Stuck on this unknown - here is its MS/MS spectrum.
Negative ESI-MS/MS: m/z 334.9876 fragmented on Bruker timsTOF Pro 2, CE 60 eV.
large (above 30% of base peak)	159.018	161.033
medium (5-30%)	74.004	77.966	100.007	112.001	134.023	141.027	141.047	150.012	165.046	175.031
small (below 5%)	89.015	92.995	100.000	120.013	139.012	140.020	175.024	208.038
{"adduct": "[M-H]-", "formula": "C12H8ClF3N2O2S", "smiles": "O=S(=O)(Nc1cc(C(F)(F)F)ccn1)c1ccccc1Cl"}
